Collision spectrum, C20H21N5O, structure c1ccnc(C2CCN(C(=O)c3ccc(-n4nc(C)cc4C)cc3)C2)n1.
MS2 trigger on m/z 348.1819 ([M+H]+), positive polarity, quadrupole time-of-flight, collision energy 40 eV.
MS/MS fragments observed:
│ mass │ RA │ ion │
│ 130.065 │ 0.07 │ C9H8N+ │
│ 133.076 │ 0.02 │ C8H9N2+ │
│ 144.082 │ 0.02 │ C10H10N+ │
│ 171.092 │ 0.15 │ C11H11N2+ │
│ 199.087 │ 1.00 │ C12H11N2O+ │
